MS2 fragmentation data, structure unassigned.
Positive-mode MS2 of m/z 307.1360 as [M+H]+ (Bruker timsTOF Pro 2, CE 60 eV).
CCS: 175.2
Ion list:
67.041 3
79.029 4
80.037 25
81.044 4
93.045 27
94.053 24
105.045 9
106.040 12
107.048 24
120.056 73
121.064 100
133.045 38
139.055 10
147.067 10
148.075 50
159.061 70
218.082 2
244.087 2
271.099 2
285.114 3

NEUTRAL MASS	306.1281
PRECURSOR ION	C18H16FN4+
FRAGMENTS	159.061 C11H8F+; 148.075 C7H8N4+; 120.056 C6H6N3+
FORMULA	C18H15FN4
RDBE	13
GROUPS	aniline nitrogen, benzene ring, pyridine, pyrazole, aryl fluoride
SMILES	Cc1n[nH]c2ncc(NCc3ccc(F)c4ccccc34)cc12
